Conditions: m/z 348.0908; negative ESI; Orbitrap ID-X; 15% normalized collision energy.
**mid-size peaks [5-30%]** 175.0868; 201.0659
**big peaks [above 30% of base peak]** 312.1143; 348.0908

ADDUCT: [M+Cl]-
FORMULA: C17H16FN3O2
PRECURSOR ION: C17H16ClFN3O2-
FRAGMENTS: 312.1143 C17H15FN3O2-
NEUTRAL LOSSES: ClH (hydrogen chloride) to 312.1143
SMILES: CCN1C(=O)Cc2cc(NC(=O)Nc3ccc(F)cc3)ccc21
